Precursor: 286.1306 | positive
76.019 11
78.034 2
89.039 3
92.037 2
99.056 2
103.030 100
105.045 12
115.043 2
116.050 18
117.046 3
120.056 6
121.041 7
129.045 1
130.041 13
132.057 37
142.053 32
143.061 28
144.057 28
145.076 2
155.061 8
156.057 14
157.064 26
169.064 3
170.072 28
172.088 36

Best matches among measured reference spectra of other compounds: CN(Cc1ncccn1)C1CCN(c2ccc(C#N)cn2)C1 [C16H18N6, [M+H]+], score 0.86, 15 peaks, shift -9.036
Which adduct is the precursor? [M+H]+
Based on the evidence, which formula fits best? C14H15N5O2
Proposed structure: Cn1cc(OC2CN(c3ccc(C#N)cn3)CC2O)cn1
Instrument: Bruker timsTOF Pro 2
Energy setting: 60 eV
CCS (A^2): 174.2
